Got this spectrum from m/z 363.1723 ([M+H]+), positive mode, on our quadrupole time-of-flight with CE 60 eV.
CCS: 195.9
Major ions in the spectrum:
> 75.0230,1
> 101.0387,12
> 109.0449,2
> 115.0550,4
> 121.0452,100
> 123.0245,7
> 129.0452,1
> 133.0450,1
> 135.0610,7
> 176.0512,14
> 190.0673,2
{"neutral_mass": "362.1642", "precursor_ion": "C19H24FN2O4+", "fragments": "176.0512 C10H7FNO+", "formula": "C19H23FN2O4", "rdbe": "9", "groups": "amide; methoxy; benzene ring; aryl fluoride", "smiles": "CCOC1CC(NC(=O)CCc2ncc(-c3ccccc3F)o2)C1OC"}
